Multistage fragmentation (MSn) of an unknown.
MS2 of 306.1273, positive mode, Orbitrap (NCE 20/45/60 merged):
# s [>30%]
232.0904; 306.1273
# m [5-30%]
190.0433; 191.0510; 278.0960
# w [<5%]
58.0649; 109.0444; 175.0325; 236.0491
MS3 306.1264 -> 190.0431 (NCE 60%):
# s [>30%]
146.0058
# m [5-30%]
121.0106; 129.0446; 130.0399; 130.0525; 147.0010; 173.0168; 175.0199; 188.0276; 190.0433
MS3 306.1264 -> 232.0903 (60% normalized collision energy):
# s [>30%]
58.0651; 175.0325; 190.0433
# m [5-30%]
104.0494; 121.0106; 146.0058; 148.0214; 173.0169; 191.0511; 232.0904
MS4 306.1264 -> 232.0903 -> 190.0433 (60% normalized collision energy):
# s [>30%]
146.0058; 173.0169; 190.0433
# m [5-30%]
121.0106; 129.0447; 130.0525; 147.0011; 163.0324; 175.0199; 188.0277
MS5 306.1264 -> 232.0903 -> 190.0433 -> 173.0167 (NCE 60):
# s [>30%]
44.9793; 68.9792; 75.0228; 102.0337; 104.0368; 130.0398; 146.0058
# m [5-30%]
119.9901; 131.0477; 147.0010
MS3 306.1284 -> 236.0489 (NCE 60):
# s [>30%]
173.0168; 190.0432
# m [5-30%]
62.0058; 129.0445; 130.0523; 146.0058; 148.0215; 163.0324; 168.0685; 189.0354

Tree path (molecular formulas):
C15H20N3O2S+ -(C6H12O2)-> C9H8N3S+
C15H20N3O2S+ -(C3H6O2)-> C12H14N3S+ -(C3H6)-> C9H8N3S+ -(H3N)-> C9H5N2S+
C15H20N3O2S+ -(C5H10)-> C10H10N3O2S+
- Identify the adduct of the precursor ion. [M+H]+
- what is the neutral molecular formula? C15H19N3O2S
- Propose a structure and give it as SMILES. N(CCC)c1ncnc2sc3c(c12)C(C(=O)OCC)CC3
